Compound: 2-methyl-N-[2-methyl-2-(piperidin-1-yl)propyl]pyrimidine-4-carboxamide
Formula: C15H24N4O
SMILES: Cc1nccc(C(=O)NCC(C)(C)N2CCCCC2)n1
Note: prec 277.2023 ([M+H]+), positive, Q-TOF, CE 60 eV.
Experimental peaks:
- big peaks [>30%]: 86.0969,93.0455
- mid-size peaks [5-30%]: 66.0345,120.0563,174.1036
- small peaks [<5%]: 69.0706,106.0653,132.0688,133.0759,134.0715
